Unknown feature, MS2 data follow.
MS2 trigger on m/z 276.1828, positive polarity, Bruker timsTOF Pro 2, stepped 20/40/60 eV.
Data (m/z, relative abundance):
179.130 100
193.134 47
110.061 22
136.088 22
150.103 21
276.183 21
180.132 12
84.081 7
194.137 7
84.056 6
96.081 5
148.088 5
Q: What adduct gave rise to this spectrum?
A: [M+H]+
Q: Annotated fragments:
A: 193.134 C11H17N2O+; 179.130 C9H15N4+; 110.061 C6H8NO+
Q: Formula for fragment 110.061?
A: C6H8NO+
Q: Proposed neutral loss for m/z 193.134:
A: C3H5N3
Q: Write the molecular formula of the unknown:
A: C14H21N5O
Q: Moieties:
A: tertiary amine, piperidine
Q: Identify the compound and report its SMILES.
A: Cc1nc(C2CCCCN2Cc2nc(C)c(C)o2)n[nH]1
Q: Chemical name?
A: 1-[(4,5-dimethyl-1,3-oxazol-2-yl)methyl]-2-(5-methyl-1H-1,2,4-triazol-3-yl)piperidine
